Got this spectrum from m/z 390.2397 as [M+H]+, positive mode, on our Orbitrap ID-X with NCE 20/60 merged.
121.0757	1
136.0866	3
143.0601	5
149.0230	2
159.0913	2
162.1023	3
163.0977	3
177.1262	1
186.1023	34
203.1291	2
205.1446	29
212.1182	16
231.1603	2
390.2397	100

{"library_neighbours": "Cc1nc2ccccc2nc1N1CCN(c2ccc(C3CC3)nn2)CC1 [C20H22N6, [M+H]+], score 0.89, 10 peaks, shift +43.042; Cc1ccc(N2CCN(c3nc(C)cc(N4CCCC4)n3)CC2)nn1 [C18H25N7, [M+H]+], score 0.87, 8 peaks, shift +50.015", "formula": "C22H27N7", "fragments": "212.1182 C13H14N3+, 205.1446 C11H17N4+, 186.1023 C11H12N3+", "groups": "benzene ring, piperazine, pyrrolidine, pyrimidine", "smiles": "Cc1cc(N2CCN(c3nc4ccccc4nc3C)CC2)nc(N2CCCC2)n1", "name": "2-methyl-3-{4-[6-methyl-2-(pyrrolidin-1-yl)pyrimidin-4-yl]piperazin-1-yl}quinoxaline"}
